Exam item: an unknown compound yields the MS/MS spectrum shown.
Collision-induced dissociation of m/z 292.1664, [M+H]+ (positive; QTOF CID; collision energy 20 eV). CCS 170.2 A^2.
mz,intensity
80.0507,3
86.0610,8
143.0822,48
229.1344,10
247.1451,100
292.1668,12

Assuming [M+H]+, what neutral mass results? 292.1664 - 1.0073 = 291.1591 Da.
There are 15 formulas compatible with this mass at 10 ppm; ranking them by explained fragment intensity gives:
C15H21N3O3 +2.9 ppm, 94%
C12H22FN3O4 -1.1 ppm, 30%
C8H18FN9O2 +8.2 ppm, 30%
C9H22N7O2P +6.4 ppm, 29%
Formula C15H21N3O3 matches the most product ion signal (+2.9 ppm, 7 rings plus double bonds).
Fragment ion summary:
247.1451 C14H19N2O2+, loss of formamide (or NH3 + CO) (CH3NO)
229.1344 C14H17N2O+, loss of CH5NO2
143.0822 C6H11N2O2+, loss of C9H11NO
86.0610 C4H8NO+, loss of C11H14N2O2
So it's CCN(C(=O)CN1CC(O)CC1C(N)=O)c1ccccc1, which fits C15H21N3O3.
